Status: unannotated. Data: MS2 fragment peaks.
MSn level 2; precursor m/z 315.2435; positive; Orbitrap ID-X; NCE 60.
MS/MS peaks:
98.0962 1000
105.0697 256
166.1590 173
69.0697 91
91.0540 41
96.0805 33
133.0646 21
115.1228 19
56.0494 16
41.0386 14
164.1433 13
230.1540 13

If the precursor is [M+H]+, then M = 315.2435 - 1.0073 = 314.2362 Da.
Tolerance 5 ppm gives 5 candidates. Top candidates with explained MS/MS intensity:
C20H30N2O +1.3 ppm, 100%
C17H31FN2O2 -2.3 ppm, 80%
C18H35O2P -4.0 ppm, 6%
C19H35ClO -4.5 ppm, 6%
Best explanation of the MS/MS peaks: C20H30N2O (+1.3 ppm, RDBE 7).
Product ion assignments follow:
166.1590 C11H20N+, loss of C9H11NO
105.0697 C8H9+, loss of C12H22N2O
98.0962 C6H12N+, loss of C14H19NO
91.0540 C7H7+, loss of C13H24N2O; benzyl/tropylium
69.0697 C5H9+, loss of C15H22N2O
Possible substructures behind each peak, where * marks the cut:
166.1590 *CC1CCN(C2CCCC2)CC1
105.0697 *CCc1ccccc1
91.0540 *Cc1ccccc1
69.0697 *C1CCCC1
Hence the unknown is O=C(CCc1ccccc1)NCC1CCN(C2CCCC2)CC1, corresponding to C20H30N2O.
